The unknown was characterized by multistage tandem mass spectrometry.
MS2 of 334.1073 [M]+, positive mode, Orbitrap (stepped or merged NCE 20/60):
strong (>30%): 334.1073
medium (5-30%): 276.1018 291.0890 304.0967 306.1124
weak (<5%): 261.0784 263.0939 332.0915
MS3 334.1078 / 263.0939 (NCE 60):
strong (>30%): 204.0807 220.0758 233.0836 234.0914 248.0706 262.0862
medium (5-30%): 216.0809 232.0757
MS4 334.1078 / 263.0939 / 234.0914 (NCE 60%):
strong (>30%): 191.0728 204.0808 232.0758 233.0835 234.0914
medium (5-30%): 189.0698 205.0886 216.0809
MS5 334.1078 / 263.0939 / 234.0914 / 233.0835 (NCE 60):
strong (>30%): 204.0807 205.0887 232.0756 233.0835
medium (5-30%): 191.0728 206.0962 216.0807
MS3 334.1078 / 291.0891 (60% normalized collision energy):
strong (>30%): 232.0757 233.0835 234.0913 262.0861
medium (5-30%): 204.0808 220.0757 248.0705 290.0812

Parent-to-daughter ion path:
C20H16NO4+, minus C3H3O2 gives C17H13NO2+, minus CHO gives C16H12NO+, minus H gives C16H11NO+
C20H16NO4+, minus C2H3O gives C18H13NO3+
Formula	C20H16NO4+
Name	Corysamine
Smiles	Cc1c2[n+](cc3c4c(ccc13)OCO4)CCc1cc3c(cc1-2)OCO3
Reported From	Stylophorum lasiocarpum, Stylophorum diphyllum, among others
